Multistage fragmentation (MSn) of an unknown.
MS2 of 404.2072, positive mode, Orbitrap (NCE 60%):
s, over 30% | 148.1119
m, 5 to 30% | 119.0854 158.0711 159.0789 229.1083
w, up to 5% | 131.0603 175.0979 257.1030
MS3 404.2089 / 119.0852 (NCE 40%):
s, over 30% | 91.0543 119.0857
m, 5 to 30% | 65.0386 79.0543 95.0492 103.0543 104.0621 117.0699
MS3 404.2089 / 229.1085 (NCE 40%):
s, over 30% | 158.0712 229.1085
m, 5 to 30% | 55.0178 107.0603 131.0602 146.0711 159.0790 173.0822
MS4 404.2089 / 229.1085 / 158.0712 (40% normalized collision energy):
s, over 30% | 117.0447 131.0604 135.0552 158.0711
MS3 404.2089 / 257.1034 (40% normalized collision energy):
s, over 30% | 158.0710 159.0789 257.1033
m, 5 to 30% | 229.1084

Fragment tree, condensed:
C23H26N5O2+, minus C14H15N5O2 gives C9H11+
C23H26N5O2+, minus C11H13NO gives C12H13N4O+, minus C3H5NO gives C9H8N3+
C23H26N5O2+, minus C10H13N gives C13H13N4O2+
Give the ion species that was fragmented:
[M+H]+
Formula:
C23H25N5O2
Any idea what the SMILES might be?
Cc1cc(C)c(N2CC(C(=O)NCc3ccnc(-n4ccnc4)c3)CC2=O)c(C)c1
